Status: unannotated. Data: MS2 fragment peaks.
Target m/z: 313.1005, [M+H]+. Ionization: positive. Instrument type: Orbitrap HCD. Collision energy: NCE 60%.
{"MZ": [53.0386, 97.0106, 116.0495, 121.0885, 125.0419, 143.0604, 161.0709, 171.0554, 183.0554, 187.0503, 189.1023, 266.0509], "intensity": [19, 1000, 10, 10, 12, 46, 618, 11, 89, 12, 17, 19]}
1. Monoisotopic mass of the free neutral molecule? 312.0932
2. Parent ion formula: C17H17N2O2S+
3. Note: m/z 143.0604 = C9H7N2+
4. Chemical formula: C17H16N2O2S
5. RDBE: 11
6. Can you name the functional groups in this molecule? amide; benzene ring; pyridine; thiophene
7. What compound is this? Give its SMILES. CCOc1ccc2cccc(NC(=O)Cc3cccs3)c2n1
8. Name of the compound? N-(2-ethoxyquinolin-8-yl)-2-(thiophen-2-yl)acetamide
